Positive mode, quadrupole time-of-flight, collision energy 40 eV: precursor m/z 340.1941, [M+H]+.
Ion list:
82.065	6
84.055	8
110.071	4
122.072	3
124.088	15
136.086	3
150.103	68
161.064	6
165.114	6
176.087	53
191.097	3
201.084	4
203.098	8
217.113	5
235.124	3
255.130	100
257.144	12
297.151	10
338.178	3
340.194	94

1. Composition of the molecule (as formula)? C19H22FN5
2. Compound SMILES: Cc1nc2ccc(F)cc2c(N2CCC(c3nncn3C)CC2)c1C
